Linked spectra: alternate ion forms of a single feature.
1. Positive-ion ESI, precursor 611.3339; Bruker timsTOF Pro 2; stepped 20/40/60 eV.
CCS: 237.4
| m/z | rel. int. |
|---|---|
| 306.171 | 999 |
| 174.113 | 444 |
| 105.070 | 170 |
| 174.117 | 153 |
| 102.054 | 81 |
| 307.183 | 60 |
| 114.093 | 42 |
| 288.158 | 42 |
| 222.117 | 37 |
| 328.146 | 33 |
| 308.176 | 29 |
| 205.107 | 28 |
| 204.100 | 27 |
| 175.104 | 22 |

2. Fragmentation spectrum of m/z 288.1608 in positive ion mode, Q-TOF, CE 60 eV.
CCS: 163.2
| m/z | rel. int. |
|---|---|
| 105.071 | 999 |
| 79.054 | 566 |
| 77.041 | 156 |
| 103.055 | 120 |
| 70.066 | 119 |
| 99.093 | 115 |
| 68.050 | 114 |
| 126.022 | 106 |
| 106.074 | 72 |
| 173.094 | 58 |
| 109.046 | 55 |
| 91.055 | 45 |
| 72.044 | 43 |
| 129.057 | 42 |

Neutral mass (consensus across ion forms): 305.1633 from 611.3339 as [2M+H]+, 305.1641 from 288.1608 as [M+H-H2O]+
Formula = C17H23NO4
Fragments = from the [2M+H]+ precursor, 306.171 C17H24NO4+; 174.113 C8H16NO3+; 114.093 C6H12NO+; 105.070 C8H9+; 102.054 C4H8NO2+
Smiles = Cc1ccccc1CC(=O)N(CCC(=O)O)C1CCOCC1
